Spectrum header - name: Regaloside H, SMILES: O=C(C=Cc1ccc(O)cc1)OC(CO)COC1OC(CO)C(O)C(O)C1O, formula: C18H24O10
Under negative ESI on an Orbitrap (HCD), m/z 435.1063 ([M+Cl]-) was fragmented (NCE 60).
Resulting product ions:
- > 30 %: 119.0495 [C8H7O-], 145.0287 [C9H5O2-]
- 5–30 %: 59.0132 [C2H3O2-], 71.0132 [C3H3O2-], 101.0237 [C4H5O3-], 117.0339 [C8H5O-], 163.0392 [C9H7O3-]
- ≤ 5 %: 85.0288 [C4H5O2-], 89.0238 [C3H5O3-], 113.0237 [C5H5O3-]
